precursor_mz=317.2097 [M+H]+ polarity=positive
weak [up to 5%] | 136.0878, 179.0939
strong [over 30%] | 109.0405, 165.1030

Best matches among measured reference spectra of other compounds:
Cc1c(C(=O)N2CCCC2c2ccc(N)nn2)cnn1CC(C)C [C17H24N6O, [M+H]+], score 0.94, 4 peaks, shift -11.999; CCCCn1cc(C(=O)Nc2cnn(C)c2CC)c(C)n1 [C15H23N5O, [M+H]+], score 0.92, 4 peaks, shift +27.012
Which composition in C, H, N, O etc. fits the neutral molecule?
C16H24N6O
SMILES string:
CCCCn1cc(C(=O)N2CCCC2c2n[nH]c(C)n2)c(C)n1
MS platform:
Bruker timsTOF Pro 2
Which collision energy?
40 eV
